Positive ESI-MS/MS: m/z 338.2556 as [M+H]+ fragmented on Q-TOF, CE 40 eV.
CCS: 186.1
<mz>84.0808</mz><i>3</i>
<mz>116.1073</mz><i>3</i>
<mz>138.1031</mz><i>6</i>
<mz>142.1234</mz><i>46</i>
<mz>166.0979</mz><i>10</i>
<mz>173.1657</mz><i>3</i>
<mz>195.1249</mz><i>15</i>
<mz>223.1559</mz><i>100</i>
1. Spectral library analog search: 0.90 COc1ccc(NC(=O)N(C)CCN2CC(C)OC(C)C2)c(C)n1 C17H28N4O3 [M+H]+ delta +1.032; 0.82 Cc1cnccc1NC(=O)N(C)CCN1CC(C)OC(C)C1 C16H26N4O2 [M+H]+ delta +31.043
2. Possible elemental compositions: C17H31N5O2 (+1.6 ppm), C12H32ClN9 (+4.2 ppm), C12H29F2N9 (-9.1 ppm); 10 CHNOPSFCl formulas within 10 ppm
3. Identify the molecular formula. C17H31N5O2
4. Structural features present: tertiary amine, urea, morpholine, pyrazole
5. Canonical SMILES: CCn1nc(C)c(NC(=O)N(C)CCN2CC(C)OC(C)C2)c1C
